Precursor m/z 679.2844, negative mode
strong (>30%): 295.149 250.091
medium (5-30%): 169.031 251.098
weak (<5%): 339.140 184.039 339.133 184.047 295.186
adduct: [2M-H]-
formula: C16H24N2O4S
smiles: CCc1ccc(S(=O)(=O)N2CC(C(=O)O)CC(N(C)C)C2)cc1
instrument: Bruker timsTOF Pro 2
collision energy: 60 eV
ccs: 247.7
